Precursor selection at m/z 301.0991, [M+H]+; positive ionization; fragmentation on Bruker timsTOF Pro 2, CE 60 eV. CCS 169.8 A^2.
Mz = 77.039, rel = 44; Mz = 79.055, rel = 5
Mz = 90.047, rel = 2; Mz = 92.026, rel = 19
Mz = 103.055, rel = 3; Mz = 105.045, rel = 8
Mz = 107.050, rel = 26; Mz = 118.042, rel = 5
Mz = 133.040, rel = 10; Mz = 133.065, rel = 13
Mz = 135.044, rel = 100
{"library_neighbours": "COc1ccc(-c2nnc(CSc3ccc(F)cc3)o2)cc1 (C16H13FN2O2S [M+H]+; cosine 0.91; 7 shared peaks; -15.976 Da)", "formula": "C16H13FN2O3", "fragments": "107.050 C7H7O+, 92.026 C6H4O+, 77.039 C6H5+", "smiles": "COc1ccc(-c2nnc(COc3ccccc3F)o2)cc1"}
